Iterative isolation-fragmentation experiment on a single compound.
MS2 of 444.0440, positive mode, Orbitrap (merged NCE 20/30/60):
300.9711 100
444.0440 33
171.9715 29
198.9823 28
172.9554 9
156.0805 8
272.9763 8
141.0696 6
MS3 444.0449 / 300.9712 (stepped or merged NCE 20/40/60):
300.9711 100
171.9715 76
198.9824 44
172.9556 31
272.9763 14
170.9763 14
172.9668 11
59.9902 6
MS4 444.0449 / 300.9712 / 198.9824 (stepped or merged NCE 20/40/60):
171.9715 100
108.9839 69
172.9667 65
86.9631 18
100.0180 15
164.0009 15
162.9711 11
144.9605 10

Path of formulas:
C20H16Cl2N5OS+, minus C10H9N gives C10H7Cl2N4OS+
{"adduct": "[M+H]+", "formula": "C20H15Cl2N5OS", "smiles": "Nn1c(SCC(=O)Nc2ccc3ccccc3c2)nnc1-c1ccc(Cl)c(Cl)c1"}
